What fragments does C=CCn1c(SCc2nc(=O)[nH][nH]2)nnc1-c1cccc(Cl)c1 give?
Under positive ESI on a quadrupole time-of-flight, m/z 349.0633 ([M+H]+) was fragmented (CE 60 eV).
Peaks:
98.035 648
137.002 140
138.011 999
210.997 365
212.004 268
CCS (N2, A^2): 181.1
